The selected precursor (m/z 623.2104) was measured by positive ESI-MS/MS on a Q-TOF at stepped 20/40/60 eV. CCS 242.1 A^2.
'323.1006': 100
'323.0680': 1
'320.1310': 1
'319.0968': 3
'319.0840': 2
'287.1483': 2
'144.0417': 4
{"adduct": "[2M+Na]+", "neutral_mass": "300.1110", "formula": "C16H16N2O4", "precursor_ion": "C32H32N4NaO8+", "fragments": "323.1006 C16H16N2NaO4+; 144.0417 C7H7NNaO+", "rdbe": "10", "smiles": "NC(=O)C1(O)CCN(C(=O)c2ccc(-c3ccccc3)o2)C1"}
